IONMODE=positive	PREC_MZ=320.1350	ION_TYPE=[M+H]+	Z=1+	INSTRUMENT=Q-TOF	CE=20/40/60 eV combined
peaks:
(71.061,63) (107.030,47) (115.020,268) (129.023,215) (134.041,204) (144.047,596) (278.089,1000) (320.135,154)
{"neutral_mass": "319.1267", "precursor_ion": "C15H19FN5S+", "fragments": "278.089 C12H13FN5S+, 144.047 C4H8N4S+, 134.041 C8H5FN+, 107.030 C7H4F+", "neutral_losses": "C3H6 (propene) to 278.089", "formula": "C15H18FN5S", "rdbe": "9", "groups": "aniline nitrogen; nitrile; thioether; benzene ring; aryl fluoride", "smiles": "CC(C)n1c(SCc2cc(C#N)ccc2F)nnc1N(C)C", "name": "3-({[5-(dimethylamino)-4-(propan-2-yl)-4H-1,2,4-triazol-3-yl]sulfanyl}methyl)-4-fluorobenzonitrile"}
